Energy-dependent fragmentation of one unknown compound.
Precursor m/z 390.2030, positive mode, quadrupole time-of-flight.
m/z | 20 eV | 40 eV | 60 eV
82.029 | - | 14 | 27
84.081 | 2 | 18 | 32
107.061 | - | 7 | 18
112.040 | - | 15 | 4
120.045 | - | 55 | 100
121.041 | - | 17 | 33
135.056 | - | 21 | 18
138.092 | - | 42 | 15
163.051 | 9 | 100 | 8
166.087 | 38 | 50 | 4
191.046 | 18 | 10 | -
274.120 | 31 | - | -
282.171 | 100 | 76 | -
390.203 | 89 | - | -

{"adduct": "[M+H]+", "fragments": "274.120 C14H16N3O3+, 191.046 C9H7N2O3+, 166.087 C9H12NO2+, 163.051 C8H7N2O2+, 138.092 C8H12NO+, 135.056 C7H7N2O+, 121.041 C6H5N2O+, 120.045 C7H6NO+", "formula": "C20H27N3O5", "smiles": "O=C(CCc1nc(-c2ccco2)no1)N1CCC(OCC2CCCCO2)CC1"}
